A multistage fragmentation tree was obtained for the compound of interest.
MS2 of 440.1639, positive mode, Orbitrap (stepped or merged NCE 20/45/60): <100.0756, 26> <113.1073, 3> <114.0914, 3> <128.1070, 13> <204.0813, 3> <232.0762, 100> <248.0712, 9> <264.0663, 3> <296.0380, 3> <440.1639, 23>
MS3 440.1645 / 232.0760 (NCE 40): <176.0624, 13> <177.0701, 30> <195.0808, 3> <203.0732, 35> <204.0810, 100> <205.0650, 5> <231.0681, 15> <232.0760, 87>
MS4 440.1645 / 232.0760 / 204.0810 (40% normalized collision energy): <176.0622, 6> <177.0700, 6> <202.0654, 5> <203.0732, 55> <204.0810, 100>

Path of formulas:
C23H26N3O4S+, minus C7H16N2O3S gives C16H10NO+, minus CO gives C15H10N+
Question: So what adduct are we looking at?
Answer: [M+H]+
Question: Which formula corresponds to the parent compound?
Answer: C23H25N3O4S
Question: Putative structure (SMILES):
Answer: O=c1[nH]c2c(c3ccccc13)Cc1cc(S(=O)(=O)NCCCN3CCOCC3)ccc1-2
